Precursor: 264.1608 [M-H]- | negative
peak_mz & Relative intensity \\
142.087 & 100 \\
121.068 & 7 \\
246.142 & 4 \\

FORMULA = C15H23NO3
FRAGMENTS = 142.087 C7H12NO2-; 121.068 C8H9O-
RDBE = 5
SMILES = O=C(O)CC1CCCCN1C(=O)CC1=CCCCC1
INSTRUMENT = Bruker timsTOF Pro 2
COLLISION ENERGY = 60 eV
CCS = 178.0
